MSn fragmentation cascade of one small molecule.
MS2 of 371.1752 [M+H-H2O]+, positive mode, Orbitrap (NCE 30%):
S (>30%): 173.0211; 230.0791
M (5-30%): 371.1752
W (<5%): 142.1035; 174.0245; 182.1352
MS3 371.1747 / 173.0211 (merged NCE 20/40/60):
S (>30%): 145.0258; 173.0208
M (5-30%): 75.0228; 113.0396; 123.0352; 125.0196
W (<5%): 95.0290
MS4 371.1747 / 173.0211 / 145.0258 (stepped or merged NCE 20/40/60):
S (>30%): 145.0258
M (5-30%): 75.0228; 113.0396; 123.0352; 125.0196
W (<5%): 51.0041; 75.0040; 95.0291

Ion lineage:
C17H23BF3N2O3+, minus C9H19BN2O2 gives C8H4F3O+, minus CO gives C7H4F3+
Which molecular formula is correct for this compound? C17H24BF3N2O4
Which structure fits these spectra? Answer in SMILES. CC(C)CC(NC(=O)C(C)(C)NC(=O)c1ccccc1C(F)(F)F)B(O)O
